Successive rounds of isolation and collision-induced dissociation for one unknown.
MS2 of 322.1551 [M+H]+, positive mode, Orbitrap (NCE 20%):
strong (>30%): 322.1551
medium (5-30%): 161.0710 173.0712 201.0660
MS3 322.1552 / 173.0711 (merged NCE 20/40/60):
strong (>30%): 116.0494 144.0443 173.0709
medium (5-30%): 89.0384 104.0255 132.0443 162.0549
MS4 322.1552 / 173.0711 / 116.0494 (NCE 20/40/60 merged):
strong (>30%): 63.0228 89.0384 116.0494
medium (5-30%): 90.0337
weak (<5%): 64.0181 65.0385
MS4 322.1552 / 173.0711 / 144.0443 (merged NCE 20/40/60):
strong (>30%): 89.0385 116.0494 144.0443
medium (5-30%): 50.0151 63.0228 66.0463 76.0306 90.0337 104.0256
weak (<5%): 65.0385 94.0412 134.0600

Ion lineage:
C19H20N3O2+, minus C9H11NO gives C10H9N2O+, minus C2H3NO gives C8H6N+
C19H20N3O2+, minus C9H11NO gives C10H9N2O+, minus CH3N gives C9H6NO+
Formula: C19H19N3O2
Smiles: CCc1ccccc1NC(=O)COc1nc(C)nc2ccccc12
